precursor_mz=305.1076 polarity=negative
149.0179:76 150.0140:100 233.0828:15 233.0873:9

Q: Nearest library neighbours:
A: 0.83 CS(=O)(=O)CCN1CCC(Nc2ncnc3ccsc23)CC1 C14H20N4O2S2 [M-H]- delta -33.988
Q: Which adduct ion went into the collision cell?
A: [M-H]-
Q: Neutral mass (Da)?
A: 306.1150
Q: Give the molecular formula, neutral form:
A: C14H18N4O2S
Q: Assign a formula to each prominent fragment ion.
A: 233.0873 C11H13N4S-, 150.0140 C6H4N3S-, 149.0179 C7H5N2S-
Q: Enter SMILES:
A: CCOC(=O)N1CCC(Nc2ncnc3ccsc23)CC1
Q: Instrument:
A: Bruker timsTOF Pro 2
Q: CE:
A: 60 eV
Q: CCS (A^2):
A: 176.2
